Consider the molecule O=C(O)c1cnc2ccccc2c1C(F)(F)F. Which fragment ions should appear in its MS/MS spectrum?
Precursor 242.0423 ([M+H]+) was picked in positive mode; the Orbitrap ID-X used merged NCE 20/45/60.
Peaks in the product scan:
ABUNDANT: m/z 198.0525 242.0421
LESS ABUNDANT: m/z 129.0572 148.0556 151.0354 154.0286 178.0464 214.0474
LOW ABUNDANCE: m/z 128.0494 158.0401 169.0261 176.0308 194.0411 196.0368
